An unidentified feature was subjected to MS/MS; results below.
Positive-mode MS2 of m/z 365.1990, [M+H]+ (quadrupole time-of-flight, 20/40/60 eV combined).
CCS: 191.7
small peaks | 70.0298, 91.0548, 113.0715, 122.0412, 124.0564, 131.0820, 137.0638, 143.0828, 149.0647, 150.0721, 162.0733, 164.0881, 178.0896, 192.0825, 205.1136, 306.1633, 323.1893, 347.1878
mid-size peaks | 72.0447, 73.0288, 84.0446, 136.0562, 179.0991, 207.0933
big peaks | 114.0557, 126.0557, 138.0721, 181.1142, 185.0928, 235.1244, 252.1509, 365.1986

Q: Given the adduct [M+H]+, what is the neutral mass? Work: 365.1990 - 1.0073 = 364.1917 Da.
Formula: C18H25FN4O3, +1.8 ppm, RDBE 8 (one of 47 candidates at 10 ppm).
Taking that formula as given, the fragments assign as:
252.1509 C13H19FN3O+, loss of C5H7NO2
235.1244 C13H16FN2O+, loss of C5H10N2O2
185.0928 C8H13N2O3+, loss of C10H13FN2
181.1142 C10H14FN2+, loss of C8H12N2O3
138.0721 C8H9FN+, loss of C10H17N3O3
114.0557 C5H8NO2+, loss of C13H18FN3O
72.0447 C3H6NO+, loss of C15H20FN3O2
Give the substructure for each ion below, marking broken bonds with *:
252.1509 *NCCC(=O)N1CCN(c2ccc(F)cc2)CC1
235.1244 *CCC(=O)N1CCN(c2ccc(F)cc2)CC1
185.0928 *C(=O)CCNC(=O)CCNC(C)=O
181.1142 *N1CCN(c2ccc(F)cc2)CC1
Best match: CC(=O)NCCC(=O)NCCC(=O)N1CCN(c2ccc(F)cc2)CC1 [C18H25FN4O3]
